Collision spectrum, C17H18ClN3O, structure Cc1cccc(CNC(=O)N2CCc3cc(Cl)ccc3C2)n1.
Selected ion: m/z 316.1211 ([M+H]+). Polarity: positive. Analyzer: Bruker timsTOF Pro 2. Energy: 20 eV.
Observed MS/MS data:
ms2 <- data.frame(Mz = c(106.066, 149.072, 168.058, 316.122),
  i = c(5, 100, 5, 2),
  annotation = c("C7H8N+", NA, "C9H11ClN+", "C17H19ClN3O+"))
